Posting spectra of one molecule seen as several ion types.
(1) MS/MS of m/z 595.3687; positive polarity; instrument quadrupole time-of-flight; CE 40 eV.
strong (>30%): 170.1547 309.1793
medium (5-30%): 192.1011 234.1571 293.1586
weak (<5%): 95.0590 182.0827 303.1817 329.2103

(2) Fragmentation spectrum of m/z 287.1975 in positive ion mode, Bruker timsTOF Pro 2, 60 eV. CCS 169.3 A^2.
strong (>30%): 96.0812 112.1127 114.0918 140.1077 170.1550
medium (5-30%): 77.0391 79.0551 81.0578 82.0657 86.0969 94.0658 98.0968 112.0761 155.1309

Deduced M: 286.1897 from 595.3687 as [2M+Na]+, 286.1902 from 287.1975 as [M+H]+.
{"formula": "C14H26N2O4", "fragments": "from the [2M+Na]+ precursor, 309.1793 C14H26N2NaO4+, 192.1011 C11H14NO2+, 182.0827 C9H12NO3+, 170.1547 C10H20NO+", "smiles": "CC1CN(C(C(=O)NC(C)C(=O)O)C(C)C)CC(C)O1"}
